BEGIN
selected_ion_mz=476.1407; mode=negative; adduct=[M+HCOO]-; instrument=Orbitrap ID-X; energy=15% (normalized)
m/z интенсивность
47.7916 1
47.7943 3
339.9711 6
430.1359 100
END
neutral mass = 431.1432
formula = C20H19F6N3O
rdbe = 10
smiles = FC(F)(F)c1cc(NC(=O)CN2CCN(c3ccccc3)CC2)cc(C(F)(F)F)c1
